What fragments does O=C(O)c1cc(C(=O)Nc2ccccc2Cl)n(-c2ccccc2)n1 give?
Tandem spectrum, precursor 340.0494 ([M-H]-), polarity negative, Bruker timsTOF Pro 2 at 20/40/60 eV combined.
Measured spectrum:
92.0508  7.8 C6H6N- / 116.0504  28.8 / 117.0453  3.4 /
141.0456  3.0 C9H5N2- / 143.0614  96.3 C9H7N2- / 155.0487  4.2 /
159.0563  6.6 C9H7N2O- / 187.0514  100.0 C10H7N2O2- / 232.0877  4.4 C15H10N3- /
260.0830  4.9 C16H10N3O- / 296.0600  18.3 C16H11ClN3O- / 340.0503  22.0 C17H11ClN3O3-
CCS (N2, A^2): 176.3
